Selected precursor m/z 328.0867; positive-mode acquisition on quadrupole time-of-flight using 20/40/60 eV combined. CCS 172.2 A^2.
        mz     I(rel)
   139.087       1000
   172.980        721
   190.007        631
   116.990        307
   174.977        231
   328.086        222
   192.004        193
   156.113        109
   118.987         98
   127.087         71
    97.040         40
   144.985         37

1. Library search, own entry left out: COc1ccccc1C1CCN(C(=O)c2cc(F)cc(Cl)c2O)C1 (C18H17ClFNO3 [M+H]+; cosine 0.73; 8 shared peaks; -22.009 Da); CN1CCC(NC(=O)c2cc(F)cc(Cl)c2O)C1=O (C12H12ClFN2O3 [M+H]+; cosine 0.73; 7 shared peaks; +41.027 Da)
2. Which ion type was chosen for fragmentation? [M+H]+
3. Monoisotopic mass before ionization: 327.0786
4. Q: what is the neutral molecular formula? C14H15ClFN3O3
5. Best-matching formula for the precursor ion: C14H16ClFN3O3+
6. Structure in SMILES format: CC(C)c1noc(CCNC(=O)c2cc(F)cc(Cl)c2O)n1
